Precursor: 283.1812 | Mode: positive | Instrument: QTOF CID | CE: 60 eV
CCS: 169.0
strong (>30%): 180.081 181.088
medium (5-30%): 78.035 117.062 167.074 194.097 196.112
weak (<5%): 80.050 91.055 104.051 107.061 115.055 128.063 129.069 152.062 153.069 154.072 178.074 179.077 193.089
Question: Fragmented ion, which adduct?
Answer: [M+H]+
Question: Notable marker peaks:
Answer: 91.055 = benzyl/tropylium
Question: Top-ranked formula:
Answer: C18H22N2O
Question: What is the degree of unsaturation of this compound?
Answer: 9
Question: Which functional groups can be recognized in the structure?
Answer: amide, benzene ring, pyridine
Question: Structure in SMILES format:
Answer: CCCC(=O)NC(Cc1ccc(C)cc1)c1ccccn1
